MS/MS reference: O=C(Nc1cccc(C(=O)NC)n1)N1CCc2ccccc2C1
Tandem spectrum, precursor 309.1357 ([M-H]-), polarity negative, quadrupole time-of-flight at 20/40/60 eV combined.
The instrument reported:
91.0303, 31 [C5H3N2-]; 93.0462, 16 [C5H5N2-]; 119.0252, 42 [C6H3N2O-]; 130.0663, 2 [C9H8N-]; 150.0677, 36 [C7H8N3O-]; 176.0469, 100 [C8H6N3O2-]; 252.1142, 22 [C15H14N3O-]; 266.1299, 5; 309.1358, 43 [C17H17N4O2-]
CCS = 181.6
